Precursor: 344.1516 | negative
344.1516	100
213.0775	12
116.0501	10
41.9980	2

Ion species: [M-H]-. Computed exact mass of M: 345.1590. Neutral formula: C20H19N5O. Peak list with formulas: 213.0775 C11H9N4O-; 116.0501 C8H6N-. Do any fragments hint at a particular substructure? 41.9980 = cyanate. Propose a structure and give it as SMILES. Cn1nccc1-c1ccc(CNC(=O)Cn2ccc3ccccc32)cn1. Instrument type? Orbitrap ID-X. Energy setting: NCE 20.
